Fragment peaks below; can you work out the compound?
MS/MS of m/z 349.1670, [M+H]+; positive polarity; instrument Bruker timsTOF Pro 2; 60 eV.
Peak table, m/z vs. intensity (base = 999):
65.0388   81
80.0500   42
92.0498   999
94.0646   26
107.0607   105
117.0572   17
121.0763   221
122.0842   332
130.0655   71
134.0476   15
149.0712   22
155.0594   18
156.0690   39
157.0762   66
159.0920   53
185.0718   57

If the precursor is [M+H]+, then M = 349.1670 - 1.0073 = 348.1597 Da.
formula_candidates=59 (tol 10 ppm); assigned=C20H20N4O2; error=+3.2 ppm; rdbe=13
Annotated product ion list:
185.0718 C11H9N2O+, loss of C9H12N2O
159.0920 C10H11N2+, loss of C10H10N2O2
157.0762 C10H9N2+, loss of C10H12N2O2
130.0655 C9H8N+, loss of C11H13N3O2
122.0842 C7H10N2+, loss of C13H11N2O2
121.0763 C7H9N2+, loss of C13H12N2O2
107.0607 C6H7N2+, loss of C14H14N2O2
92.0498 C6H6N+, loss of C14H15N3O2
65.0388 C5H5+, loss of C15H16N4O2
The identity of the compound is C(c1cccnc1)n1cccc1C(=O)Nc1ccc(N(C)C(C)=O)cc1, formula C20H20N4O2.
